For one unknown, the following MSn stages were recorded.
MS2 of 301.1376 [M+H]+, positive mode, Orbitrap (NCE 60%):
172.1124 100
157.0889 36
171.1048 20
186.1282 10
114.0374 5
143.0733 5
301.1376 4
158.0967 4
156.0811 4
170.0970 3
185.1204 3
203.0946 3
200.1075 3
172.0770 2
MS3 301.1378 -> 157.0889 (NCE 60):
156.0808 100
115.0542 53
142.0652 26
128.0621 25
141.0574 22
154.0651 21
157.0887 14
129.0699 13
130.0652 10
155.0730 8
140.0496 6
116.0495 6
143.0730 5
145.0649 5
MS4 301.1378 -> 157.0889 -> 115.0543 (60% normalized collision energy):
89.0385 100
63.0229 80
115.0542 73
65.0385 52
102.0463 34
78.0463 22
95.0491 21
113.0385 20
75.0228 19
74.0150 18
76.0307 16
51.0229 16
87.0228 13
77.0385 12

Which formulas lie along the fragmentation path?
C17H21N2OS+ -(C6H10NOS)-> C11H11N+ -(C2H4N)-> C9H7+
Question: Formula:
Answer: C17H20N2OS
Question: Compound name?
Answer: 6-ETHYL-2-METHYL-4-(THIOMORPHOLINE-4-CARBONYL)QUINOLINE
Question: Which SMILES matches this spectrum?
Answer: CCc1ccc2nc(C)cc(C(=O)N3CCSCC3)c2c1
